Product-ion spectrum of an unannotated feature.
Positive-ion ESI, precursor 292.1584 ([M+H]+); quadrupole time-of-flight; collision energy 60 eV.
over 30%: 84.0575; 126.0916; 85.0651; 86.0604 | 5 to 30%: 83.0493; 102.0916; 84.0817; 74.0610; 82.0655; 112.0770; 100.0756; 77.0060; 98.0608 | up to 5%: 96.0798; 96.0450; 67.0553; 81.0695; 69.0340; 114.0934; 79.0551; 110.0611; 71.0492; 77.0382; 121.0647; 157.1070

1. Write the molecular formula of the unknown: C13H25NO4S
2. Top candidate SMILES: C1CCC(CNC(=O)C(C)S(=O)(=O)CC(C)(C)C)O1
3. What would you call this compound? 2-(2,2-dimethylpropanesulfonyl)-N-[(oxolan-2-yl)methyl]propanamide
